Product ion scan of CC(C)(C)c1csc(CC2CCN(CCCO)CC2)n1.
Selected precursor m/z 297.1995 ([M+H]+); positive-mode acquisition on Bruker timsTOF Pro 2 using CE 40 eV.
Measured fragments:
m/z 96.0812(107)  140.1073(358)  154.0687(206)  155.0765(387)  168.0843(50)  210.1312(64)  222.1314(1000)  297.2001(175).
